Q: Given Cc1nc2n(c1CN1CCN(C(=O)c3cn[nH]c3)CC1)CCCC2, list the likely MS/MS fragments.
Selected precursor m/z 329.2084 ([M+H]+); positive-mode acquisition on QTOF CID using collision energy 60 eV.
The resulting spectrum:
149.1081 428 C9H13N2+
137.1076 999 C8H13N2+
134.0841 65 C8H10N2+
121.0768 146 C7H9N2+
109.0772 160 C6H9N2+
95.0617 289 C5H7N2+
95.0252 205 C4H3N2O+
80.0513 91 C5H6N+
CCS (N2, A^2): 203.3
